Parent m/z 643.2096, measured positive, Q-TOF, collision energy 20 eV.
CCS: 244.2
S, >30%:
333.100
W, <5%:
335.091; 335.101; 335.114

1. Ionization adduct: [2M+Na]+
2. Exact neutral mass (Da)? 310.1100
3. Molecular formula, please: C13H18N4O3S
4. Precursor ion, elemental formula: C26H36N8NaO6S2+
5. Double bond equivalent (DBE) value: 7
